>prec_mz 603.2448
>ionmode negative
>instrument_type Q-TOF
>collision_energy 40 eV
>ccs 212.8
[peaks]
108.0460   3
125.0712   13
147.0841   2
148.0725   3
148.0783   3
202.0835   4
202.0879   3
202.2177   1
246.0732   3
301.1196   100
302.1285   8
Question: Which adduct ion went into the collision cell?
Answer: [2M-H]-
Question: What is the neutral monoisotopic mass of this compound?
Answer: 302.1267
Question: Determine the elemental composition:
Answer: C16H18N2O4
Question: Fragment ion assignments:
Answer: 301.1196 C16H17N2O4-; 125.0712 C6H9N2O-
Question: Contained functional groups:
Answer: carboxylic acid, amide, benzene ring
Question: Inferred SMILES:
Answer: CCc1cc(CNC(=O)CCc2ccc(C(=O)O)cc2)on1
Question: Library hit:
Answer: 4-(2-{[(3-ethyl-1,2-oxazol-5-yl)methyl]carbamoyl}ethyl)benzoic acid
